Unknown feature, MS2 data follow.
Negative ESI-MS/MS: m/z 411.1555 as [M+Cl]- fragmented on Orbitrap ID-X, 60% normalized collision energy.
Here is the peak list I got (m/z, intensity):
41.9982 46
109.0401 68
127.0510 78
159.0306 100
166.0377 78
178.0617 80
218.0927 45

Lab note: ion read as [M+Cl]-, so M = 411.1555 - 34.9694 = 376.1861 Da.
Got 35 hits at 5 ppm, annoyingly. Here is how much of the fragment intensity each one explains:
C17H24N6O4 +0.5 ppm, 100%
C18H20N10 -3.0 ppm, 75%
C11H25N10O3P +3.3 ppm, 100%
Fragment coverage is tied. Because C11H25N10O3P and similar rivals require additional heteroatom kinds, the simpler C17H24N6O4 is chosen (+0.5 ppm; RDBE 9).
MS2 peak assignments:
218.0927 C11H12N3O2-, loss of C6H12ClN3O2
178.0617 C8H8N3O2-, loss of C9H16ClN3O2
127.0510 C5H7N2O2-, loss of C12H17ClN4O2
109.0401 C5H5N2O-, loss of C12H19ClN4O3
41.9982 CNO-, loss of C16H24ClN5O3; cyanate
Give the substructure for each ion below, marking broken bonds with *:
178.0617 *C(=O)NC(Cc1cncn1C)C(*)=O
127.0510 *NC(=O)C1CCC(=O)N1
Note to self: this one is Cn1cncc1CC(NC(=O)C1CCC(=O)N1)C(=O)N1CCCC1C(N)=O, C17H24N6O4.
